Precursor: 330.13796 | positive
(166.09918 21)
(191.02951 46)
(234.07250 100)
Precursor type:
[M+H]+
Give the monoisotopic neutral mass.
329.1310
Give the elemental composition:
C16H19N5OS
What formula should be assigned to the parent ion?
C16H20N5OS+
Which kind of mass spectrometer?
Orbitrap ID-X
Energy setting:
NCE 30%
